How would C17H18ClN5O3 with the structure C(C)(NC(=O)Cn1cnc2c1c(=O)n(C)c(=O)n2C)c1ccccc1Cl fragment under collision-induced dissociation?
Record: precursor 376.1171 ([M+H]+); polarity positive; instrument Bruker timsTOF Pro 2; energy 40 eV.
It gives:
77.0387: 4; 103.0549: 31; 124.0512: 2; 125.0164: 2; 139.0316: 100; 181.0728: 23; 193.0727: 30; 221.0674: 3; 238.0938: 15
